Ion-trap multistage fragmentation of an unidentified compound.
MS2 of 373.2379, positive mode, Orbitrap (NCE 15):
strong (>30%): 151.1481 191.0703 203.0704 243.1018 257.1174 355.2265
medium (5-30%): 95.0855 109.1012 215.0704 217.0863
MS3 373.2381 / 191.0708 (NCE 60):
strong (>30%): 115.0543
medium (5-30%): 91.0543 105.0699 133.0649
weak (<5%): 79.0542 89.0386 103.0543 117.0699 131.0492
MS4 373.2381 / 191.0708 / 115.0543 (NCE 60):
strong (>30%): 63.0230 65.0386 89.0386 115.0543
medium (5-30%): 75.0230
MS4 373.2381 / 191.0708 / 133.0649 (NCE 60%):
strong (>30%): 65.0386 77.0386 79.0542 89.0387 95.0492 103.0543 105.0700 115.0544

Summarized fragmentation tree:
C23H33O4+, minus C12H22O gives C11H11O3+, minus C2H4O3 gives C9H7+
C23H33O4+, minus C12H22O gives C11H11O3+, minus C2H2O2 gives C9H9O+
1. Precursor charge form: [M+H-H2O]+
2. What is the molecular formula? C23H34O5
3. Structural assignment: OC(=O)COc1cccc2c1CC1CC(O)C(CCC(O)CCCCC)C1C2
4. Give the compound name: Treprostinil
